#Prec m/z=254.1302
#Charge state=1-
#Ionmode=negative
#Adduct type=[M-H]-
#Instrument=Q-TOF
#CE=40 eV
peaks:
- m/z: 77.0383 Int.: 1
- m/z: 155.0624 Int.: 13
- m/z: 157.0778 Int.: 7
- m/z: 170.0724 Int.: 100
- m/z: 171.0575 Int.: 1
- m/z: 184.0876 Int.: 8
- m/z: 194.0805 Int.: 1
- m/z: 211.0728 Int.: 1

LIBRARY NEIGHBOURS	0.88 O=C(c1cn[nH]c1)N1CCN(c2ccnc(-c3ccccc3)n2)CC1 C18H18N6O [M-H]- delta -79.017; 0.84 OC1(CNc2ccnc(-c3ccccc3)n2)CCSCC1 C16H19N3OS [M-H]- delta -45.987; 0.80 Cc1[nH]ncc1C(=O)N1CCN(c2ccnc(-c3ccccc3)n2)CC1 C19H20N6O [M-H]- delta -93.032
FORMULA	C15H17N3O
FRAGMENTS	184.0876 C11H10N3-, 170.0724 C10H8N3-, 157.0778 C10H9N2-, 155.0624 C10H7N2-
SMILES	OC1(CNc2ccnc(-c3ccccc3)n2)CCC1
